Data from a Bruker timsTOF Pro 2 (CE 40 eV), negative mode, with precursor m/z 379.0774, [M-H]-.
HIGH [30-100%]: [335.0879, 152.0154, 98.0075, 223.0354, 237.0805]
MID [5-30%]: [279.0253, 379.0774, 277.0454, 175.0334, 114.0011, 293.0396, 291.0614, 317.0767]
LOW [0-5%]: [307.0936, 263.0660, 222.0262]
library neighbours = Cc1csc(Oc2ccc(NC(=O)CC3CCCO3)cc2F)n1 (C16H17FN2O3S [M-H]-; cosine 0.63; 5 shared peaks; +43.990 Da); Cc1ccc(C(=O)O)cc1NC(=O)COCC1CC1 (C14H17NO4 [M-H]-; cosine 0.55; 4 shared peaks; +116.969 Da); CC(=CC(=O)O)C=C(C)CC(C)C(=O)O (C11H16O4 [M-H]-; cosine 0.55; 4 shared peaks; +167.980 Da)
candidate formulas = C18H21O5PS (-0.1 ppm), C17H17FN2O5S (+1.2 ppm), C18H13FN6OS (-2.3 ppm), C8H16F4N8OS2 (+5.8 ppm); 177 CHNOPSFCl formulas within 10 ppm
formula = C17H17FN2O5S
neutral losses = CO2 (carbon dioxide) to 335.0879
smiles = O(c1nc(C)cs1)c1ccc(NC(=O)C2CC(C)C(C(=O)O)O2)cc1F
